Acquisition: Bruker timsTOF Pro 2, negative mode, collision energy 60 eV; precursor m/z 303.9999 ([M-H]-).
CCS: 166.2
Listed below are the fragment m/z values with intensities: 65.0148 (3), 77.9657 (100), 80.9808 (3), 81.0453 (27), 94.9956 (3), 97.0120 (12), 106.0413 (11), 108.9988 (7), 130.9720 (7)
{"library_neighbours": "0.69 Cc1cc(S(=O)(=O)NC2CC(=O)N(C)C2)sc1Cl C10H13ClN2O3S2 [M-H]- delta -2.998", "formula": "C10H12ClN3O2S2", "smiles": "Cc1cc(S(=O)(=O)NCc2c[nH]nc2C)sc1Cl", "name": "5-chloro-4-methyl-N-[(3-methyl-1H-pyrazol-4-yl)methyl]thiophene-2-sulfonamide"}
